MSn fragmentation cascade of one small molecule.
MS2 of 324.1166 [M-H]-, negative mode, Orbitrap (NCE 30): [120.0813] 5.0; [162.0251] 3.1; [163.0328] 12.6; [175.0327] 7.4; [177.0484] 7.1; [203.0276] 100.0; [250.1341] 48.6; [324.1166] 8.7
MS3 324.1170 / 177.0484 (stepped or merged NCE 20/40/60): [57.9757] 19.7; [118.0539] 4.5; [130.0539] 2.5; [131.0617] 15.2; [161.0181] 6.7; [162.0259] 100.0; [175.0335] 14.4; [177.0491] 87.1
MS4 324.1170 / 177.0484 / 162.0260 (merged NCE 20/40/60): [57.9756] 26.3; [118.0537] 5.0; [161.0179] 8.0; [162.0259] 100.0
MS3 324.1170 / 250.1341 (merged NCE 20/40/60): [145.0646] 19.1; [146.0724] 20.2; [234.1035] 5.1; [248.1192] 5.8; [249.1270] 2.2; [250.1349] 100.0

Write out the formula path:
C18H18N3OS-, minus C9H9NO gives C9H9N2S-, minus CH3 gives C8H6N2S-
1. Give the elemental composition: C18H19N3OS
2. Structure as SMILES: Cc1ccc2nc(SCC(=O)Nc3ccc(C)c(C)c3)[nH]c2c1
